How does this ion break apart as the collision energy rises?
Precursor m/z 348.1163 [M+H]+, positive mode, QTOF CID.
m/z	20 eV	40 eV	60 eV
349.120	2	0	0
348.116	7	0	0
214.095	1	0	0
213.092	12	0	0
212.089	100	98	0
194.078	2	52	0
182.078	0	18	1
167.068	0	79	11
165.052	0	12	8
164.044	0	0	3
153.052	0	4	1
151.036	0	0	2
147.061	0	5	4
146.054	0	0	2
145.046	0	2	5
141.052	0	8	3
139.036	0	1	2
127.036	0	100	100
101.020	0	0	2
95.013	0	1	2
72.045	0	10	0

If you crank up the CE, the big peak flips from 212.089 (C11H12F2NO+) to 127.036 (C7H5F2+).
Question: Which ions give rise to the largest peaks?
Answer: 212.089 C11H12F2NO+, 194.078 C11H10F2N+, 182.078 C10H10F2N+, 167.068 C10H9F2+, 165.052 C10H7F2+, 127.036 C7H5F2+
Question: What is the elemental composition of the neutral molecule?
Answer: C17H15F2N3O3
Question: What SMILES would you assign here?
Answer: OC1CC(c2cc(F)ccc2F)N(Cc2nnc(-c3ccco3)o2)C1
Question: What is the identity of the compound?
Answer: 5-(2,5-difluorophenyl)-1-{[5-(furan-2-yl)-1,3,4-oxadiazol-2-yl]methyl}pyrrolidin-3-ol
